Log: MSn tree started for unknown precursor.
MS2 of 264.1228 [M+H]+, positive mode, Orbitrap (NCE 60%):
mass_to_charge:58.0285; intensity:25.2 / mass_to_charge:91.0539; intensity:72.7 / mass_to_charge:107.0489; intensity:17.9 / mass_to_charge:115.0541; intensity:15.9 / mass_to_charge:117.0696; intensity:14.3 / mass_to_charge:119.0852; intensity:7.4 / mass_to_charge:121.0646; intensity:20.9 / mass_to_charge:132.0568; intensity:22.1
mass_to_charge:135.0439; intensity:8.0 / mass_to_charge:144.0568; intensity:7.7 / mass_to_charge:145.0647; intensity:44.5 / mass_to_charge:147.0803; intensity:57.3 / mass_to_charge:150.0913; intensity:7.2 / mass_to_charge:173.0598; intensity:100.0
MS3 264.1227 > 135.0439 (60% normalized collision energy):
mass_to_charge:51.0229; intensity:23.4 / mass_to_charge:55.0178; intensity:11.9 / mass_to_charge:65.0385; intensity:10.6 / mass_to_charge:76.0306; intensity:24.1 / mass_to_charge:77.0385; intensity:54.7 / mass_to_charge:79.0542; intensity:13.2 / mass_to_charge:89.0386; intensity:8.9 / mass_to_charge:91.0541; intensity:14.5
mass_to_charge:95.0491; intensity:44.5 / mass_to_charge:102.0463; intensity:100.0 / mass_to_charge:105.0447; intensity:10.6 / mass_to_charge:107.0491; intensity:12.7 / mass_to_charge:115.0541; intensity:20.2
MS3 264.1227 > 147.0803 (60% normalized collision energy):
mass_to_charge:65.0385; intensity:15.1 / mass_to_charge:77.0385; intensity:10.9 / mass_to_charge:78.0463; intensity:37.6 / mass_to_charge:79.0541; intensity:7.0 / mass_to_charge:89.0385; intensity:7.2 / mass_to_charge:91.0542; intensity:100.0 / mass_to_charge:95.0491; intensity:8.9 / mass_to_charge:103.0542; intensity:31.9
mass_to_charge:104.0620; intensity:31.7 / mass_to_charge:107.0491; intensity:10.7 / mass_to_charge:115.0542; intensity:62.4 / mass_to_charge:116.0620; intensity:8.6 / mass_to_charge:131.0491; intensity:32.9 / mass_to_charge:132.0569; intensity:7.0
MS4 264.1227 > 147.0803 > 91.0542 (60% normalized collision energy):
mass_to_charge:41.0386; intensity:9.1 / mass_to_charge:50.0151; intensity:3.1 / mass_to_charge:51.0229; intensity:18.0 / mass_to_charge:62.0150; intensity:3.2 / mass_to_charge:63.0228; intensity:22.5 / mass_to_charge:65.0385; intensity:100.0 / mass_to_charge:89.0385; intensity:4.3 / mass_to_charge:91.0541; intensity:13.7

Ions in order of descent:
C14H18NO4+ -(C6H11NO2)-> C8H7O2+
C14H18NO4+ -(C4H7NO3)-> C10H11O+ -(C3H4O)-> C7H7+
Q: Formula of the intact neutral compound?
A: C14H17NO4
Q: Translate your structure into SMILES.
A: COc1ccc(C2C(C(=O)O)CCC(=O)N2C)cc1
Q: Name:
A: 2-(4-methoxyphenyl)-1-methyl-6-oxopiperidine-3-carboxylic acid
